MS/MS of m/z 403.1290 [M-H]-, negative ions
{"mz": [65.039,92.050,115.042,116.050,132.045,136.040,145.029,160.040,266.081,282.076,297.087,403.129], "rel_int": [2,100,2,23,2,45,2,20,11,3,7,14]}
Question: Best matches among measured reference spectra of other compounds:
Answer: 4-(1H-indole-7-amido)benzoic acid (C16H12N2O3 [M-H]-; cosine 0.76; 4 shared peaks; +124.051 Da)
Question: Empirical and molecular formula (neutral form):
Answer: C23H20N2O5
Question: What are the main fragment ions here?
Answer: 266.081 C16H12NO3-; 160.040 C9H6NO2-; 136.040 C7H6NO2-; 116.050 C8H6N-; 92.050 C6H6N-
Question: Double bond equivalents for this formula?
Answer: 15
Question: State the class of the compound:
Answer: Amino acids, peptides, and analogues
Question: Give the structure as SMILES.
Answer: c1cccc(C(=O)NC(Cc2ccc(O)cc2)C(=O)Nc2ccc(C(=O)O)cc2)c1
Question: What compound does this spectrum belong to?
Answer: bentiromide
Question: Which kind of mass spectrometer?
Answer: Orbitrap ID-X, MSn scans merged into one pseudo-MS2
Question: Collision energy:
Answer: merged NCE 20/30/40/60
